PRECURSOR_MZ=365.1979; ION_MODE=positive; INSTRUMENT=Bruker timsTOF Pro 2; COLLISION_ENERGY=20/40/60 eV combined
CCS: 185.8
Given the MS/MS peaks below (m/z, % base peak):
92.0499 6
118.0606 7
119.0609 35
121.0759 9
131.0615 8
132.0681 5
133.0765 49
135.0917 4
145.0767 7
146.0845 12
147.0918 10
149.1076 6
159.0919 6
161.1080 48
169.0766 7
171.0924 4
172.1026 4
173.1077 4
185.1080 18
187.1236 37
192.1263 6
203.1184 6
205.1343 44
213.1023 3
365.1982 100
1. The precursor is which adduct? [M+H]+
2. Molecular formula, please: C21H24N4O2
3. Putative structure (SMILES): Cc1cccc(-c2noc(CNc3ccccc3N3CCC(O)CC3)n2)c1
